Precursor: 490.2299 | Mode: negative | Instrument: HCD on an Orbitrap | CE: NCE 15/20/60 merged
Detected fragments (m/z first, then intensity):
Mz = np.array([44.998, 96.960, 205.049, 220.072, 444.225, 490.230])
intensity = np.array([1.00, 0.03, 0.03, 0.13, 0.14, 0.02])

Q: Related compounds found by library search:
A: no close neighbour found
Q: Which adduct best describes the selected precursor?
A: [M+HCOO]-
Q: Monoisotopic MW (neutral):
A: 445.2325
Q: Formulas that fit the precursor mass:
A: C19H37F2NO6S (+1.6 ppm), C22H31N5O5 (-1.8 ppm), C27H37Cl2N (+3.1 ppm); 52 CHNOPSFCl formulas within 5 ppm
Q: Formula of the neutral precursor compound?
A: C22H31N5O5
Q: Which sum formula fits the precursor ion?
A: C23H32N5O7-
Q: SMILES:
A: COc1ccc(-c2noc(N3CCC(C(=O)NCCN4CCOCC4)CC3)n2)cc1OC
Q: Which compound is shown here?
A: 1-[3-(3,4-DIMETHOXYPHENYL)-1,2,4-OXADIAZOL-5-YL]-N-[2-(MORPHOLIN-4-YL)ETHYL]PIPERIDINE-4-CARBOXAMIDE
